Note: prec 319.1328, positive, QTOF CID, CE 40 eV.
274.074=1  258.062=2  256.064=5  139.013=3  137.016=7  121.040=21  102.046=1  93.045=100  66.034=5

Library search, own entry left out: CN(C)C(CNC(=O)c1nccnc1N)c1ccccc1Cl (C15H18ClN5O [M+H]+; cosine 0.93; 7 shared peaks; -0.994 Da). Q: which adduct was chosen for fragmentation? [M+H]+. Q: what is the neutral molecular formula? C16H19ClN4O. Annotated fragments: 256.064 C14H11ClN3+; 137.016 C8H6Cl+; 121.040 C6H5N2O+; 93.045 C5H5N2+; 66.034 C4H4N+. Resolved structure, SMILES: Cc1cnc(C(=O)NCC(c2ccccc2Cl)N(C)C)cn1.
